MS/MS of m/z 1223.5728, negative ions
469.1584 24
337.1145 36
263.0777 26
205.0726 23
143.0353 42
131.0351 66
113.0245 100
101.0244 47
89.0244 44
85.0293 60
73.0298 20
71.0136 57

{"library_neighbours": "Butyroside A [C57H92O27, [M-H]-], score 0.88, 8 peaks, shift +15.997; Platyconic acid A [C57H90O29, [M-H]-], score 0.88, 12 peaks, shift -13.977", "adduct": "[M-H]-", "formula": "C57H92O28", "precursor_ion": "C57H91O28-", "diagnostic_ions": "113.0245 = hexuronic-acid or hexose ring fragment", "class": "Terpene glycosides", "groups": "ester, alcohol, glycoside", "smiles": "CC1OC(OC2C(OC(=O)C34CCC(C)(C)CC3C3=CCC5C6(C)CC(O)C(OC7OC(CO)C(O)C(O)C7O)C(CO)(CO)C6CCC5(C)C3(C)CC4O)OCC(O)C2O)C(O)C(O)C1OC1OCC(O)C(OC2OCC(O)(CO)C2O)C1O", "name": "Platycodin D", "reported_from": "Platycodon grandiflorus", "instrument": "Orbitrap ID-X", "collision_energy": "NCE 45"}
